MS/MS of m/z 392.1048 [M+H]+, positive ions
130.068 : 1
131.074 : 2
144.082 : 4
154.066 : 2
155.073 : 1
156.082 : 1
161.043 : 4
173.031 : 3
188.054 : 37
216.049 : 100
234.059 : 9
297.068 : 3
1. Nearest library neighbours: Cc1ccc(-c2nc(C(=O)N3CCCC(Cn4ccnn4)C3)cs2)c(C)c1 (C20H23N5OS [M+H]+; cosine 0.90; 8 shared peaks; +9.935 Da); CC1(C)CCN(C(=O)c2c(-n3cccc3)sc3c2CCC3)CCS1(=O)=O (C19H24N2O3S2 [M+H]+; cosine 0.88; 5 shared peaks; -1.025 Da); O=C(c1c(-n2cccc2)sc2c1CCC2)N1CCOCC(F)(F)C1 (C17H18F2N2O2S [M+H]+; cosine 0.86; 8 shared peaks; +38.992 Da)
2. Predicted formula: C19H16F3N3OS
3. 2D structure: Cc1ccc(-c2nc(C(=O)N(CC(F)(F)F)c3ccccn3)cs2)c(C)c1
4. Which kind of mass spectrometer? Bruker timsTOF Pro 2
5. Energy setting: 40 eV
6. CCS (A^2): 187.2
